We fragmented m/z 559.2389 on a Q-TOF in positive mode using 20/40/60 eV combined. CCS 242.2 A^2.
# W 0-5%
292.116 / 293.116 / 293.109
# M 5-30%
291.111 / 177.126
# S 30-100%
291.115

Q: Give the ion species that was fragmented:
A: [2M+Na]+
Q: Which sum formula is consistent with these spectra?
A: C13H20N2O2S
Q: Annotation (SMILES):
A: CC1CCC(N(C)S(=O)(=O)c2cccnc2)CC1
